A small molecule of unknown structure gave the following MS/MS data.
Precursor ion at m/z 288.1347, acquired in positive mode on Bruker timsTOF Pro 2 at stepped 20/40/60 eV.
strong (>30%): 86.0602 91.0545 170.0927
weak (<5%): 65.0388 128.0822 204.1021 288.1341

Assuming [M+H]+, what neutral mass results? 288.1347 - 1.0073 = 287.1274 Da.
There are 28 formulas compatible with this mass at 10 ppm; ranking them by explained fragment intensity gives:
C8H17N9OS -0.9 ppm, 100%
C15H17N3O3 +1.5 ppm, 100%
C10H18ClN7O +4.5 ppm, 100%
C9H18N7O2P +5.1 ppm, 100%
Candidate C15H17N3O3 preferred (+1.5 ppm, RDBE 9); candidates such as C8H17N9OS achieve the same coverage only with more heteroatom kinds.
Taking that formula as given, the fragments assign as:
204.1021 C12H14NO2+, loss of C3H4N2O
170.0927 C7H12N3O2+, loss of C8H6O
91.0545 C7H7+, loss of C8H11N3O3; benzyl/tropylium
86.0602 C4H8NO+, loss of C11H10N2O2
Rough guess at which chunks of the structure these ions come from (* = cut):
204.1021 *C1COCCN1C(=O)Cc1ccccc1
170.0927 *N1CCOCC1c1noc(C)n1
91.0545 *Cc1ccccc1
86.0602 *C1COCCN1*
Spectrum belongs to 1-[3-(5-methyl-1,2,4-oxadiazol-3-yl)morpholin-4-yl]-2-phenylethan-1-one (C15H17N3O3); structure given as Cc1nc(C2COCCN2C(=O)Cc2ccccc2)no1.
